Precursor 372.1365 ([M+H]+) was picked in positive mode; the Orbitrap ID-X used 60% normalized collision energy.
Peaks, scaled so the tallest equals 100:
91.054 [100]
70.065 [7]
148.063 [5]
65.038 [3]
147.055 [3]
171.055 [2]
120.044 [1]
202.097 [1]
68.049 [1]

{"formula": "C19H21N3O3S", "smiles": "CN(C1CCN(c2nc3ccccc3o2)C1)S(=O)(=O)Cc1ccccc1"}
